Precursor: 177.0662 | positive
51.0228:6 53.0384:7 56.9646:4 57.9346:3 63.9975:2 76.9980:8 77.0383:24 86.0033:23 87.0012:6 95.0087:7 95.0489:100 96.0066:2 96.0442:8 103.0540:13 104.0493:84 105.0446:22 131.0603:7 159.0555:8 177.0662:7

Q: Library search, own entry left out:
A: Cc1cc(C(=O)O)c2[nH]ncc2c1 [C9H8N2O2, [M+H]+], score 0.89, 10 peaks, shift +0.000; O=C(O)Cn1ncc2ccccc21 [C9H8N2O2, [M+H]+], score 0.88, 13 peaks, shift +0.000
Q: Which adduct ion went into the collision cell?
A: [M+H]+
Q: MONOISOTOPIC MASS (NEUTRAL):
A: 176.0586
Q: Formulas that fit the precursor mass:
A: C9H8N2O2 (+2.0 ppm), C6H9FN2O3 (-4.5 ppm)
Q: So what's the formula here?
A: C9H8N2O2
Q: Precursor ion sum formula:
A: C9H9N2O2+
Q: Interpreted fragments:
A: 159.0555 C9H7N2O+; 131.0603 C8H7N2+; 77.0383 C6H5+
Q: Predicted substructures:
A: carboxylic acid; benzene ring; pyrazole
Q: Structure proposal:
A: Cc1ccc2[nH]nc(C(=O)O)c2c1
Q: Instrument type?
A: Orbitrap ID-X
Q: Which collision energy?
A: NCE 60%
